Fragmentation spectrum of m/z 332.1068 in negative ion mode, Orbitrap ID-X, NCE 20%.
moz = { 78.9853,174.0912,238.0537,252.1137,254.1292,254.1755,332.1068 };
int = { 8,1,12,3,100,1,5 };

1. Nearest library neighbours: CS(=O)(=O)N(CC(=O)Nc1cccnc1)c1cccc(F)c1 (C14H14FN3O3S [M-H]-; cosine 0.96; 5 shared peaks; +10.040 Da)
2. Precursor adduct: [M-H]-
3. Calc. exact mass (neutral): 333.1147
4. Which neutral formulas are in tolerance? C13H17F2N3O5 (+1.3 ppm), C16H19N3O3S (-1.9 ppm), C10H18F3N3O6 (-2.1 ppm), C9H16FN9O2S (+2.7 ppm), C16H17ClFN5 (-4.7 ppm); 35 CHNOPSFCl formulas within 5 ppm
5. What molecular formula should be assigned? C16H19N3O3S
6. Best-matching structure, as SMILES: Cc1ccc(C)c(N(CC(=O)Nc2cccnc2)S(C)(=O)=O)c1
